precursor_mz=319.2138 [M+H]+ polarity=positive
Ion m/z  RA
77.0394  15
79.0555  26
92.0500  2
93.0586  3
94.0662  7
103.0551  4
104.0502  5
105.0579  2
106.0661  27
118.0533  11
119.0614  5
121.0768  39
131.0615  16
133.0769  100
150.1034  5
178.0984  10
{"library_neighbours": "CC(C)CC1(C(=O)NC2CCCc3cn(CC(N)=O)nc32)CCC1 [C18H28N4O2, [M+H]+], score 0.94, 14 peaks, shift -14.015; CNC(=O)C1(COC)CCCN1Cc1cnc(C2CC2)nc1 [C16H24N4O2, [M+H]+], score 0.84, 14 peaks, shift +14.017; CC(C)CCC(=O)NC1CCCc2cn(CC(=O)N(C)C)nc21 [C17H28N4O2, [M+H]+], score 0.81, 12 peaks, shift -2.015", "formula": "C17H26N4O2", "precursor_ion": "C17H27N4O2+", "fragments": "133.0769 C8H9N2+, 131.0615 C8H7N2+, 121.0768 C7H9N2+, 106.0661 C7H8N+, 79.0555 C6H7+", "smiles": "CC1CCC(C(=O)NC2CCCc3cn(CC(N)=O)nc32)CC1", "instrument": "Bruker timsTOF Pro 2", "collision_energy": "60 eV", "ccs": "182.0"}
